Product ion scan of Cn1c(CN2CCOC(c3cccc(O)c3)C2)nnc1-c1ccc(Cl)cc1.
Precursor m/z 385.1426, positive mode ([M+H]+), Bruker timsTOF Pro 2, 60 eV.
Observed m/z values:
77.0397 (20, C6H5+), 91.0553 (36, C7H7+), 93.0709 (15, C7H9+), 103.0551 (16, C8H7+), 105.0704 (23, C8H9+), 107.0501 (100, C7H7O+), 115.0549 (19, C9H7+), 117.0708 (29, C9H9+), 120.0578 (18), 121.0652 (39, C8H9O+), 127.0551 (42, C10H7+), 145.0651 (18, C10H9O+), 146.0609 (27, C9H8NO+), 147.0681 (23), 152.0268 (11), 153.0218 (13), 162.0920 (68, C10H12NO+), 192.1028 (51, C11H14NO2+), 194.0487 (91, C9H9ClN3+)
CCS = 192.4
